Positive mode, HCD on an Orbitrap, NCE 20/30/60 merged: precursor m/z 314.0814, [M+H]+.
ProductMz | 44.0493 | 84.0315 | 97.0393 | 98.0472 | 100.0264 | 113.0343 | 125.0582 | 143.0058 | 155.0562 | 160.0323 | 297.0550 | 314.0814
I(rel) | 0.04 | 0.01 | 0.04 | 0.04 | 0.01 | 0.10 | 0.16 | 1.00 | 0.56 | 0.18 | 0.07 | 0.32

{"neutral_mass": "313.0742", "precursor_ion": "C12H14ClFN5O2+", "fragments": "297.0550 C12H11ClFN4O2+, 160.0323 C7H8ClFN+, 155.0562 C5H7N4O2+, 143.0058 C7H5ClF+, 97.0393 C4H5N2O+, 44.0493 C2H6N+", "neutral_losses": "H3N (ammonia) to 297.0550", "formula": "C12H13ClFN5O2", "rdbe": "8", "groups": "amide, secondary amine, aniline nitrogen, benzene ring, aryl fluoride, aryl chloride", "name": "4-amino-N-{2-[(2-chloro-6-fluorobenzyl)amino]ethyl}-1,2,5-oxadiazole-3-carboxamide", "smiles": "Nc1nonc1C(=O)NCCNCc1c(F)cccc1Cl"}
